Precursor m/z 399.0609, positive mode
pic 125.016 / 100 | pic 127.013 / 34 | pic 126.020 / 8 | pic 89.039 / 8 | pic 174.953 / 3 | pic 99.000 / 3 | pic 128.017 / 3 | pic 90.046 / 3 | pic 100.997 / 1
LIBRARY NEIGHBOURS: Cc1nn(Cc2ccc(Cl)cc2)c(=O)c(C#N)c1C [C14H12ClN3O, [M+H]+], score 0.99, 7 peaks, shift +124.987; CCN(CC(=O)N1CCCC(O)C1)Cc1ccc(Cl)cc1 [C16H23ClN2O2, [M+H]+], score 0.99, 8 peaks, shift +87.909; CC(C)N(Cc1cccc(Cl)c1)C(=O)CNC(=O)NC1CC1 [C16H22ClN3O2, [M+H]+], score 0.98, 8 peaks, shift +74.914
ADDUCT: [M+H]+
FORMULA: C17H19ClN2O3S2
FRAGMENTS: 174.953 C5H3O3S2+, 89.039 C7H5+
SMILES: CN(Cc1ccccc1Cl)C(=O)c1sccc1S(=O)(=O)N1CCCC1
NAME: N-[(2-chlorophenyl)methyl]-N-methyl-3-(pyrrolidine-1-sulfonyl)thiophene-2-carboxamide
INSTRUMENT: Bruker timsTOF Pro 2
COLLISION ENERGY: 60 eV
CCS: 183.0
